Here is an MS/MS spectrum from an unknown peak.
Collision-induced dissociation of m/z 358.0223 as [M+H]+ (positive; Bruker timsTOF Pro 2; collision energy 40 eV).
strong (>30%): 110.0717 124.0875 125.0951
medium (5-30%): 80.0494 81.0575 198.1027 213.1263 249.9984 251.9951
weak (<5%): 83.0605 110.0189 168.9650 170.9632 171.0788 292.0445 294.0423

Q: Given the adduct [M+H]+, what is the neutral mass? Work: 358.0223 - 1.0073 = 357.0150 Da.
Elemental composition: C13H16BrN3O2S, +1.0 ppm, RDBE 7.
What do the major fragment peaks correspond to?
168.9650 C7H6Br+, loss of C6H11N3O2S
124.0875 C6H10N3+, loss of C7H7BrO2S
110.0717 C5H8N3+, loss of C8H9BrO2S
110.0189 C6H6S+, loss of C7H11BrN3O2
80.0494 C5H6N+, loss of C8H11BrN2O2S
Identified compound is 4-bromo-2-methyl-N-[3-(propan-2-yl)-1H-pyrazol-5-yl]benzene-1-sulfonamide; C13H16BrN3O2S; c1(NS(=O)(=O)c2ccc(Br)cc2C)cc(C(C)C)n[nH]1
